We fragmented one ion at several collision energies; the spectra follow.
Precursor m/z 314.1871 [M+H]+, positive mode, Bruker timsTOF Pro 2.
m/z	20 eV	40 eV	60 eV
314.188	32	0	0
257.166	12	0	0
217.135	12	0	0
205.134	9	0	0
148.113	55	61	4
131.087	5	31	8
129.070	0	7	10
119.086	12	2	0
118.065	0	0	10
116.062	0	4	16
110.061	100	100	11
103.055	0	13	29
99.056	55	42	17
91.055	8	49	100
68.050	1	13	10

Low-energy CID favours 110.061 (C6H8NO+), whereas high-energy CID favours 91.055 (C7H7+).
Q: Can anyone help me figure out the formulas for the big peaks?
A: 217.135 C13H17N2O+; 148.113 C10H14N+; 131.087 C10H11+; 119.086 C9H11+; 116.062 C9H8+; 110.061 C6H8NO+; 103.055 C8H7+; 99.056 C4H7N2O+
Q: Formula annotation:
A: C18H23N3O2
Q: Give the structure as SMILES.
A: Cc1noc(C)c1CN(C)C(=O)NCC1(c2ccccc2)CC1
